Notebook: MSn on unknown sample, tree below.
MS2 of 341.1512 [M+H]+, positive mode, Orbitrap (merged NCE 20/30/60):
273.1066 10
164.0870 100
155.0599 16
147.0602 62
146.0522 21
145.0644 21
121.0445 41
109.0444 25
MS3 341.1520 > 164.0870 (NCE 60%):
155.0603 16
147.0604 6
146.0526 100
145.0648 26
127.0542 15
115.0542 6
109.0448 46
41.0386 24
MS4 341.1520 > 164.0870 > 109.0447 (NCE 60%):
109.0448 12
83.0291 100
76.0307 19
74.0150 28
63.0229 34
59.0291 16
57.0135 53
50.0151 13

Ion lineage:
C17H18FN6O+ -(C7H7N5O)-> C10H11FN+ -(C3H5N)-> C7H6F+
formula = C17H17FN6O
smiles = C1CC1NC(=O)C(c1ccc(F)cc1)n1cc(-c2cnn(C)c2)nn1
